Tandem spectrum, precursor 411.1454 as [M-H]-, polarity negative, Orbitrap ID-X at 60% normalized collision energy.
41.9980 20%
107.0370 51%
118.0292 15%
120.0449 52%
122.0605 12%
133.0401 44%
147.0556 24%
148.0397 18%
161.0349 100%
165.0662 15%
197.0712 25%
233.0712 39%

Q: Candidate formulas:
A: C16H29F5O2S2 (-0.6 ppm), C20H25FO8 (-1.6 ppm), C24H20N4O3 (-2.1 ppm), C12H27ClF2N4O7 (-2.3 ppm), C17H26F2O9 (-4.4 ppm); 86 CHNOPSFCl formulas within 5 ppm
Q: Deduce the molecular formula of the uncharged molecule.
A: C24H20N4O3
Q: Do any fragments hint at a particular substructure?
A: 41.9980 = cyanate
Q: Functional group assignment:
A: amide, lactam, benzene ring, pyridine, indole
Q: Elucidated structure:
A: O=C(CN1C(=O)c2cccnc2Oc2ccccc21)NCCc1c[nH]c2ccccc12
